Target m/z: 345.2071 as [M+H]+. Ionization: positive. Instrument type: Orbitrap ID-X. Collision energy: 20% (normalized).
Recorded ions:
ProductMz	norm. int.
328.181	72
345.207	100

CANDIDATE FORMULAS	C22H24N4 (-0.8 ppm), C9H23F3N10O (-3.0 ppm), C21H28O4 (+3.1 ppm), C15H30F2O6 (-3.5 ppm), C11H26F2N6O4 (+4.3 ppm); 18 CHNOPSFCl formulas within 5 ppm
FORMULA	C22H24N4
FRAGMENTS	328.181 C22H22N3+
RDBE	13
SMILES	C1CC(CN)CCN1c1cnc(-c2ccccc2)c(-c2ccccc2)n1
NAME	1-(5,6-DIPHENYL-2-PYRAZINYL)-4-PIPERIDINEMETHANAMINE
